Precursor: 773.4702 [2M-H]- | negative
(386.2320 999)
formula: C19H29N7O2
instrument: Bruker timsTOF Pro 2
collision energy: 20 eV
ccs: 273.8
